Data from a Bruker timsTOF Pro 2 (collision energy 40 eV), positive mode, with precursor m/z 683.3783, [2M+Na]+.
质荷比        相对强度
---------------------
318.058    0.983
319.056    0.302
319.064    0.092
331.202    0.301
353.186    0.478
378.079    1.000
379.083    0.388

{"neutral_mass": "330.1943", "formula": "C19H26N2O3"}
